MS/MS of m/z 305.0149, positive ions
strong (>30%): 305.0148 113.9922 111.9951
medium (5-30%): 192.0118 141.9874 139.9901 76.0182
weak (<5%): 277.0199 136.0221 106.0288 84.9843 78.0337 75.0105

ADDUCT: [M+H-NH3]+
NEUTRAL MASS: 321.0339
CANDIDATE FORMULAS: C14H12ClN3O2S (+0.9 ppm), C10H13FN3O4PS (-2.1 ppm), C17H8FN3OS (-9.5 ppm), C11H13Cl2F4NO (+9.8 ppm); 81 CHNOPSFCl formulas within 10 ppm
FORMULA: C14H12ClN3O2S
SMILES: NC(=O)c1c(NC(=O)c2cc(Cl)ccn2)sc2c1CCC2
INSTRUMENT: Bruker timsTOF Pro 2
COLLISION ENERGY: 20/40/60 eV combined
CCS: 167.0
